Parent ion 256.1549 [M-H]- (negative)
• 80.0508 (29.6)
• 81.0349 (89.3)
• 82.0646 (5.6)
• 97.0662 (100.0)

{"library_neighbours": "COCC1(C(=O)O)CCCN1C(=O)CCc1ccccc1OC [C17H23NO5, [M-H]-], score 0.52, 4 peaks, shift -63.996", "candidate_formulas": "C13H23NO4 (-2.1 ppm), C14H24FNS (+3.2 ppm), C14H19N5 (-7.3 ppm), C9H19N7O2 (+8.4 ppm); 5 CHNOPSFCl formulas within 10 ppm", "formula": "C13H23NO4", "fragments": "97.0662 C6H9O-, 82.0646 C5H8N-, 81.0349 C5H5O-, 80.0508 C5H6N-", "smiles": "COCC1(C(=O)O)CCCN1C(=O)CC(C)(C)C", "instrument": "Bruker timsTOF Pro 2", "collision_energy": "60 eV", "ccs": "161.1"}
